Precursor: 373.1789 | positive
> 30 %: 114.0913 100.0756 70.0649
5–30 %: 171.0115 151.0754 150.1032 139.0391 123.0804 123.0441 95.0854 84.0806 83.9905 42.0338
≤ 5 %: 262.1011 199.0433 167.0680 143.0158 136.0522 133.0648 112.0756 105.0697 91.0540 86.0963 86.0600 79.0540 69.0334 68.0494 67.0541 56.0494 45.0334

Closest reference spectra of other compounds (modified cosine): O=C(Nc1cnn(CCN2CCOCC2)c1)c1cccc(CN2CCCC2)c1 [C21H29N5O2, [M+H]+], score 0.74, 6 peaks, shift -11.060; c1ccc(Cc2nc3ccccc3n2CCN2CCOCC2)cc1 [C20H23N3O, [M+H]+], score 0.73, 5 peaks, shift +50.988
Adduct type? [M+H]+
Neutral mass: 372.1719
Based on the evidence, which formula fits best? C17H28N2O5S
Major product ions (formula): 151.0754 C9H11O2+; 150.1032 C10H14O+; 123.0804 C8H11O+; 114.0913 C6H12NO+; 100.0756 C5H10NO+; 84.0806 C5H10N+; 70.0649 C4H8N+; 42.0338 C2H4N+
What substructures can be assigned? tertiary amine, sulfonamide, benzene ring, morpholine
Structure, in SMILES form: CCOc1cc(S(=O)(=O)NCCN2CCOCC2)c(OCC)cc1C
Which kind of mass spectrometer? Orbitrap ID-X
Energy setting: NCE 60%
